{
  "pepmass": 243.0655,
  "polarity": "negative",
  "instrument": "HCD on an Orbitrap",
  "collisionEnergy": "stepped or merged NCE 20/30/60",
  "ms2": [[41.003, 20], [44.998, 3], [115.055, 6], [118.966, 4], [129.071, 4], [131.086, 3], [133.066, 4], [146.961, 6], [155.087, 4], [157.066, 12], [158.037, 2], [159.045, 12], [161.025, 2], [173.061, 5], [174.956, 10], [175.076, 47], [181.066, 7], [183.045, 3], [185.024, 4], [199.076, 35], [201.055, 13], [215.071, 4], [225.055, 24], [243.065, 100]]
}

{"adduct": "[M-H]-", "formula": "C14H12O4", "groups": "phenol, benzene ring", "name": "Oxyresveratrol", "smiles": "c1(O)ccc(C=Cc2cc(O)cc(O)c2)c(O)c1"}
